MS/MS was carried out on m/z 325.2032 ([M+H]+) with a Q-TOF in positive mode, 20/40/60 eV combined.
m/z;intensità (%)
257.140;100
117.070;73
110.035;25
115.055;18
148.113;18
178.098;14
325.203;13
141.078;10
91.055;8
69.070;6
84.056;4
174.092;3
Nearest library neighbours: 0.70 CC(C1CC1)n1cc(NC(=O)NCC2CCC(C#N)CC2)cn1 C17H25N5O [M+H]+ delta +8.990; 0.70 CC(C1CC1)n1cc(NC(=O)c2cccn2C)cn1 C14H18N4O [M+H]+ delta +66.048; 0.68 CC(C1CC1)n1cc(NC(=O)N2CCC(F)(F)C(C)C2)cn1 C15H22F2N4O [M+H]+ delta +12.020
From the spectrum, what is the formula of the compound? C19H24N4O
Can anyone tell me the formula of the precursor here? C19H25N4O+
Note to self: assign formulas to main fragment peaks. 257.140 C14H17N4O+, 178.098 C9H12N3O+, 148.113 C10H14N+, 141.078 C5H9N4O+, 117.070 C9H9+, 115.055 C9H7+, 110.035 C4H4N3O+, 91.055 C7H7+
rdbe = 10
Output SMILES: CC(C1CC1)n1cc(NC(=O)N(C)C2Cc3ccccc3C2)cn1
